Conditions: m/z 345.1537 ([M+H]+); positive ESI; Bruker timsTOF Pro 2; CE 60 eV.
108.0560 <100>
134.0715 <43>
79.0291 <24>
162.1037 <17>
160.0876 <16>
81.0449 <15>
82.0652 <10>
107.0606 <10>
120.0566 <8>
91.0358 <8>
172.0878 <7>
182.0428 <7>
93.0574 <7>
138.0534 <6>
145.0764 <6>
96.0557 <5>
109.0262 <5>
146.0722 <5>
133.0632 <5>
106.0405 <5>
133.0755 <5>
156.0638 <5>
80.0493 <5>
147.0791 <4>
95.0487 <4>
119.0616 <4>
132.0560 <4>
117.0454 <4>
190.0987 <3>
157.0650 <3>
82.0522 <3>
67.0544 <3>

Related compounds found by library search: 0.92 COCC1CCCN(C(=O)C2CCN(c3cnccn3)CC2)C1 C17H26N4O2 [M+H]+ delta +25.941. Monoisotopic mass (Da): 344.1460. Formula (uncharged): C15H19F3N4O2. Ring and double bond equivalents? 7. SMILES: O=C(C1CCN(c2cnccn2)CC1)N1CCC(O)(C(F)(F)F)C1.
